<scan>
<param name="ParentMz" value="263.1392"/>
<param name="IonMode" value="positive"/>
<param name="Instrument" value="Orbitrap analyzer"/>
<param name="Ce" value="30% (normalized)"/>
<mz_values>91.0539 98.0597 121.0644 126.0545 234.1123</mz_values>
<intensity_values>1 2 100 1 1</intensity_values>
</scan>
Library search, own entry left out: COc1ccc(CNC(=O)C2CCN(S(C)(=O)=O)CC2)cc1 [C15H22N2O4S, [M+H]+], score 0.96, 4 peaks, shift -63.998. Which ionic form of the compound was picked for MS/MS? [M+H]+. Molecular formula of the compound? C14H18N2O3. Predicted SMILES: COc1cccc(CNC(=O)C2CCC(=O)NC2)c1.
